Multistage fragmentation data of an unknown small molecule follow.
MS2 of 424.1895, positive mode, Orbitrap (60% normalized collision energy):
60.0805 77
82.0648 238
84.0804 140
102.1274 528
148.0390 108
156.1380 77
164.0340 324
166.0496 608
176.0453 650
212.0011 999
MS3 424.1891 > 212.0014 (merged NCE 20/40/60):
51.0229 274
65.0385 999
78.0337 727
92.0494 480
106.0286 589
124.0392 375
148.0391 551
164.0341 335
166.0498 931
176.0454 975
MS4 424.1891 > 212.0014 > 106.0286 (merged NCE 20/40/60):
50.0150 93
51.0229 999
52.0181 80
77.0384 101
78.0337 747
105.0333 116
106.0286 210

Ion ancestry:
C20H30N3O5S+ -(C12H24N2O)-> C8H6NO4S+ -(C2H2O3S)-> C6H4NO+
What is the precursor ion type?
[M+H]+
Which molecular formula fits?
C20H29N3O5S
Assigned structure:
CCCN(CCC)C(=O)C1CCN(S(=O)(=O)c2ccc3c(c2)NC(=O)CO3)CC1
